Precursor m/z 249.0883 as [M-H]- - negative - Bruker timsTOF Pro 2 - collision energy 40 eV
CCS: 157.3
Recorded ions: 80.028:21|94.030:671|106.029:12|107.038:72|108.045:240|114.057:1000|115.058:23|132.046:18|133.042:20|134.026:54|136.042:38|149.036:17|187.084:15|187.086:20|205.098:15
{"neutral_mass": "250.0954", "formula": "C12H14N2O4", "groups": "carboxylic acid; amide; pyridine; pyrrolidine", "smiles": "O=C(O)C1CCCN1C(=O)Cn1ccccc1=O"}
